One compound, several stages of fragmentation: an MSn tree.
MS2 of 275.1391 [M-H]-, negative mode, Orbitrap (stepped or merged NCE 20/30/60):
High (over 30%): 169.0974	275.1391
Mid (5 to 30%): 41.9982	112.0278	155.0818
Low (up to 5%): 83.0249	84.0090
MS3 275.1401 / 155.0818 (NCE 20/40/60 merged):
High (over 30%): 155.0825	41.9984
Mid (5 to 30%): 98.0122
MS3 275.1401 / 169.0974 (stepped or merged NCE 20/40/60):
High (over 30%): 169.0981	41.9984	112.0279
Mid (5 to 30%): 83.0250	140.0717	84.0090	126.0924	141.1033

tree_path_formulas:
C15H19N2O3-, minus C8H8O gives C7H11N2O2-
C15H19N2O3-, minus C7H6O gives C8H13N2O2-
1. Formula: C15H20N2O3
2. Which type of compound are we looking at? Carboxylic acids and derivatives
3. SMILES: CC(C)CC1NC(=O)C(Cc2ccc(O)cc2)NC1=O
4. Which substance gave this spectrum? cyclo(L-Tyr-L-Leu)
